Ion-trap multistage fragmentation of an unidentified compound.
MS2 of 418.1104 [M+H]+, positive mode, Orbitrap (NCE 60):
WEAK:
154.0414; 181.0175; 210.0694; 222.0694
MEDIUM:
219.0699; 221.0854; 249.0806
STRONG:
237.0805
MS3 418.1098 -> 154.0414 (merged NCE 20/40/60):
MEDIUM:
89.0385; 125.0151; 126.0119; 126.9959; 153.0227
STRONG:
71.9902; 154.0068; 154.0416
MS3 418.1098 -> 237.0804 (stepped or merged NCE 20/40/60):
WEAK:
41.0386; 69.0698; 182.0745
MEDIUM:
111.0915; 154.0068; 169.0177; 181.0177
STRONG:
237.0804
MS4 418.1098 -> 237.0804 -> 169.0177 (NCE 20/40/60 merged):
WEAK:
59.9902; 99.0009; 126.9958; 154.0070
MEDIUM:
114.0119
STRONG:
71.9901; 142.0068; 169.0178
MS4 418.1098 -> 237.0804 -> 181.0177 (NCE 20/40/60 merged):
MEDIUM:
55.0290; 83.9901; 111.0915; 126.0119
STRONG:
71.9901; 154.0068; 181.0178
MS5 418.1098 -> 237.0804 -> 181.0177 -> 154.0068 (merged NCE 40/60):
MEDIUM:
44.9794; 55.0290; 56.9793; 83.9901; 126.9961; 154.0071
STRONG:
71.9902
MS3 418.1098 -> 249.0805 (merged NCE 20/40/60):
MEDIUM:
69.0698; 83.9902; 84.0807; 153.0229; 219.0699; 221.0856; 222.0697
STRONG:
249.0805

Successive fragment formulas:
C19H21ClN5O2S+ -(C11H12N4O2S)-> C8H9ClN+
C19H21ClN5O2S+ -(C9H8ClNO)-> C10H13N4OS+ -(C4H8)-> C6H5N4OS+ -(CHN)-> C5H4N3OS+
C19H21ClN5O2S+ -(C8H8ClNO)-> C11H13N4OS+
Molecular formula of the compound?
C19H20ClN5O2S
Resolved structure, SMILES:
Cc1ccc(Cl)cc1NC(=O)Cn1cnc2nc(N3CCCCC3)sc2c1=O
